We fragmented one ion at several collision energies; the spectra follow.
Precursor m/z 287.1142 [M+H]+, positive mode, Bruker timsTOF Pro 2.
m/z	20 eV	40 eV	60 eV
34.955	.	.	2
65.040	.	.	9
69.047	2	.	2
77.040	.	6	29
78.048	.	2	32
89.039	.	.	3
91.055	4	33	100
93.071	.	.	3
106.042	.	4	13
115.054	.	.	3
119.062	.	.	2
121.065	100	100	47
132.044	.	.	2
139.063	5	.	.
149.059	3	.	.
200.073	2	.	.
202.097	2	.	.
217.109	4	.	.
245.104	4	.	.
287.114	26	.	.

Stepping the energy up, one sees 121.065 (C8H9O+) lose its lead to 91.055 (C7H7+).
Major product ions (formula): 121.065 C8H9O+, 91.055 C7H7+, 78.048 C6H6+, 77.040 C6H5+
Which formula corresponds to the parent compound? C14H14N4O3
Which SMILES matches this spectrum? COc1cccc(Cc2nc(Cc3noc(C)n3)no2)c1
Identify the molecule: 5-[(3-methoxyphenyl)methyl]-3-[(5-methyl-1,2,4-oxadiazol-3-yl)methyl]-1,2,4-oxadiazole
